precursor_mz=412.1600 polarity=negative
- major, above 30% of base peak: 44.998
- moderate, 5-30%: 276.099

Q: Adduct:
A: [M+HCOO]-
Q: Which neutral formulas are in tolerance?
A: C17H20F3N5O (-0.5 ppm), C13H26ClN5O5 (-1.2 ppm), C14H26F5NO2S (+3.7 ppm); 27 CHNOPSFCl formulas within 5 ppm
Q: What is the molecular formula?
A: C17H20F3N5O
Q: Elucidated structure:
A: O=C(c1cnn2c1CCCC2)N1CCC(n2ccc(C(F)(F)F)n2)CC1
Q: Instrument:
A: Orbitrap ID-X
Q: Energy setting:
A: NCE 15
